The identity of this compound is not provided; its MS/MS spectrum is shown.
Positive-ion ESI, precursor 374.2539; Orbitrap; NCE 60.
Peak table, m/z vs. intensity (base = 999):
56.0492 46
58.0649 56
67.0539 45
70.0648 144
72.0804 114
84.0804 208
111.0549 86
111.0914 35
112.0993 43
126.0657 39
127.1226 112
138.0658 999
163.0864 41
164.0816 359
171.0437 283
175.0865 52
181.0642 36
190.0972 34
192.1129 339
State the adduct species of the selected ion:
[M+H]+
Provide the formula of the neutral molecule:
C20H31N5O2
Q: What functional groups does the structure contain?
tertiary amine; aniline nitrogen; piperidine; piperazine; alkyne
Please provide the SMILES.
CCN1CCN(CC#CCOC2CCN(c3nccn(C)c3=O)CC2)CC1
